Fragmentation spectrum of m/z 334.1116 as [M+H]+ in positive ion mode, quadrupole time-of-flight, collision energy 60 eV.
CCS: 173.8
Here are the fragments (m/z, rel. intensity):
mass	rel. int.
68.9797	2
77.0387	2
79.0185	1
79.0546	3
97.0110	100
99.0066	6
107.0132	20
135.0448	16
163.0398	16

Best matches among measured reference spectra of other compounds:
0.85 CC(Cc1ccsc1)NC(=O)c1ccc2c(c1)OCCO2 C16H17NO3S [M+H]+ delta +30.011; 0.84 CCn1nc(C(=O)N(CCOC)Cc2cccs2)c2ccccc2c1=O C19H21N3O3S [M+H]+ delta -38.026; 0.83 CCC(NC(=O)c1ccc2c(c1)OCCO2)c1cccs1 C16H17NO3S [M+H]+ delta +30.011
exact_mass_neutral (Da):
333.1035
MolecularFormula:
C17H19NO4S
Key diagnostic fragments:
77.0387 = phenyl
Can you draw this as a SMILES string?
COCCN(Cc1cccs1)C(=O)c1ccc2c(c1)OCCO2
